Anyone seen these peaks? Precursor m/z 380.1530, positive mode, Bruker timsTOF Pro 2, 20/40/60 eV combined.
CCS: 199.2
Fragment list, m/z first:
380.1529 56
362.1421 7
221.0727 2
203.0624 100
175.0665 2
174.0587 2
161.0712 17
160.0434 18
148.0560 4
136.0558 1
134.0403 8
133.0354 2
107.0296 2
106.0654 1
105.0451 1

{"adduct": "[M+H]+", "precursor_ion": "C20H19FN5O2+", "neutral_losses": "H2O (water) to 362.1421", "formula": "C20H18FN5O2", "rdbe": "14", "smiles": "Cc1cc(C(=O)Nc2ccc(N3CCCC3=O)cn2)nn1-c1ccc(F)cc1", "name": "1-(4-fluorophenyl)-5-methyl-N-[5-(2-oxopyrrolidin-1-yl)pyridin-2-yl]-1H-pyrazole-3-carboxamide"}
